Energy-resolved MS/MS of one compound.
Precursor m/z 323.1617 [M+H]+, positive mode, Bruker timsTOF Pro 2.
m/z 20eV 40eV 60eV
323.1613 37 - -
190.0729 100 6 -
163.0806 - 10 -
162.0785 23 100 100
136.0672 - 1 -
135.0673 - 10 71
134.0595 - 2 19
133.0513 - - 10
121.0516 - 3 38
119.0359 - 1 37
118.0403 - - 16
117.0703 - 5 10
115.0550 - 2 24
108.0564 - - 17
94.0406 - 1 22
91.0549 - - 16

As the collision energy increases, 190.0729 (C8H8N5O+) gives way to 162.0785 (C7H8N5+) as the dominant ion.
State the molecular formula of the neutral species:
C17H18N6O
Report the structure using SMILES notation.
CN(CC(=O)NCC1Cc2ccccc21)c1ncnc2nc[nH]c12
Identify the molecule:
N-({bicyclo[4.2.0]octa-1,3,5-trien-7-yl}methyl)-2-[methyl(7H-purin-6-yl)amino]acetamide
